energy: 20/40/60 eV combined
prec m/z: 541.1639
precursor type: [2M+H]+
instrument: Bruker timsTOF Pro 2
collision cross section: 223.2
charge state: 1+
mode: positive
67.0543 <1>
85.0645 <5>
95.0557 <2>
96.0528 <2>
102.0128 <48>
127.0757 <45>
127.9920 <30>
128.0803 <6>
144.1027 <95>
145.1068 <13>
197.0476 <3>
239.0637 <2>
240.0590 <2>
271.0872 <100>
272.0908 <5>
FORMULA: C10H14N4O3S
NAME: methyl 2-(1-{[(1,3,4-thiadiazol-2-yl)carbamoyl]amino}cyclobutyl)acetate
SMILES: n1csc(NC(=O)NC2(CC(=O)OC)CCC2)n1
